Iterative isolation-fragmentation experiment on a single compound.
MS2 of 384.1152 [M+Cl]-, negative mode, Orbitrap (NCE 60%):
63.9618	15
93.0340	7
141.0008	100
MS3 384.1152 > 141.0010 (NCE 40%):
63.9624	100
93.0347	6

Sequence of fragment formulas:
C17H23ClN3O3S- -(C11H18ClN3O)-> C6H5O2S-
Formula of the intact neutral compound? C17H23N3O3S. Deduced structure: c1cccc(S(=O)(=O)CCCC(=O)Nc2cc(C)nn2C(C)C)c1.
